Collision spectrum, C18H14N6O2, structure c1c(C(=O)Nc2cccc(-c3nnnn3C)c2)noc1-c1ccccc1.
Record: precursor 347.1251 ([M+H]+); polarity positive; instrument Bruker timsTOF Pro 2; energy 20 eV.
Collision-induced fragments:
105.0335 / 3
159.0565 / 2
172.0400 / 16
174.0670 / 5
202.0730 / 5
290.0932 / 33
304.1086 / 100
347.1258 / 64
